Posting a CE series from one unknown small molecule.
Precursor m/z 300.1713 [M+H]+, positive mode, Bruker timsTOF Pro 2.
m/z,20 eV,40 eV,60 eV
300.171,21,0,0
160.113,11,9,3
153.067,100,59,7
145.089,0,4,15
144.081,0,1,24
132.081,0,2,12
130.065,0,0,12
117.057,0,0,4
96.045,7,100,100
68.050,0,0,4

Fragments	160.113 C11H14N+; 153.067 C7H9N2O2+; 145.089 C10H11N+; 144.081 C10H10N+; 132.081 C9H10N+; 130.065 C9H8N+
Formula	C17H21N3O2
Smiles	n1(C)c(=O)c(CN2c3ccccc3CC2(C)C)cn(C)c1=O
